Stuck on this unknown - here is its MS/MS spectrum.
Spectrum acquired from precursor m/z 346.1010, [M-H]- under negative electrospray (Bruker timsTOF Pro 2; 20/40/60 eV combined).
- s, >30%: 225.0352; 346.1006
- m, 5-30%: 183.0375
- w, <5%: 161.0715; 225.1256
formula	C17H15F2N3O3
smiles	COc1cccc(CNc2nnc(-c3cccc(OC(F)F)c3)o2)c1
name	5-[3-(difluoromethoxy)phenyl]-N-[(3-methoxyphenyl)methyl]-1,3,4-oxadiazol-2-amine
